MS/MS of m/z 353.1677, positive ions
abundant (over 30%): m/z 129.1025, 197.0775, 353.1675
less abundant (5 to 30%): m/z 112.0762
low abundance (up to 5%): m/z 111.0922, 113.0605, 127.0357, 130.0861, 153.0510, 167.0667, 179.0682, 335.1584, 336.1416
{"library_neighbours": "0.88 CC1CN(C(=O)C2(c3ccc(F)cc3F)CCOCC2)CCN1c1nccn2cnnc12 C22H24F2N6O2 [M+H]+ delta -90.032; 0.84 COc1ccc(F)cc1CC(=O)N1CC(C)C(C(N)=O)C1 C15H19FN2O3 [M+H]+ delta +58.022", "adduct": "[M+H]+", "neutral_mass": "352.1598", "candidate_formulas": "C18H22F2N2O3 (+1.6 ppm), C12H24N4O8 (+2.9 ppm), C18H22F6 (-6.1 ppm), C16H30FO3PS (-9.4 ppm); 59 CHNOPSFCl formulas within 10 ppm", "formula": "C18H22F2N2O3", "groups": "amide, lactam, benzene ring, aryl fluoride", "smiles": "CC1NC(=O)CCC1NC(=O)C1(c2ccc(F)cc2F)CCOCC1", "instrument": "Bruker timsTOF Pro 2", "collision_energy": "20 eV", "ccs": "176.5"}
